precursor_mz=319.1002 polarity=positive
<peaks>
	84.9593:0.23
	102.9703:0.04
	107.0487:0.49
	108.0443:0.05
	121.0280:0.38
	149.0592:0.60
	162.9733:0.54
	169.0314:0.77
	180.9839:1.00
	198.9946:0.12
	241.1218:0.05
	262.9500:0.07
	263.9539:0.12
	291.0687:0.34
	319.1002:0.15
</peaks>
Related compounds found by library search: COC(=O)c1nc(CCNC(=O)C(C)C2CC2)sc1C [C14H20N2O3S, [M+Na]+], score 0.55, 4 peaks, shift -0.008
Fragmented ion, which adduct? [M+H]+
What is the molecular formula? C17H18O4S
Fragmentation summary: 169.0314 C8H9O2S+; 149.0592 C9H9O2+; 107.0487 C7H7O+
Deduced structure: CCOc1ccc(C(=O)Cc2ccc(S(C)(=O)=O)cc2)cc1
Instrument: Orbitrap ID-X
CE: NCE 30
